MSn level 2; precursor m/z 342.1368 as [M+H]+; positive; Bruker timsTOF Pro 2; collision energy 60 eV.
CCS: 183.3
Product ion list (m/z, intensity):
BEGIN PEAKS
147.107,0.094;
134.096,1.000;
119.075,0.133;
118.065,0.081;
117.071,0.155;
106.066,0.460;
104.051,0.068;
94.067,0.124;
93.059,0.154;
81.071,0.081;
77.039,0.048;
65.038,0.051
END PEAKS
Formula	C16H23NO5S
Fragments	134.096 C9H12N+; 117.071 C9H9+; 93.059 C6H7N+
Diagnostic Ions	77.039 = phenyl
Smiles	O=S(=O)(CC1CCCCO1)Nc1ccc(C(C)(C)C(=O)O)cc1
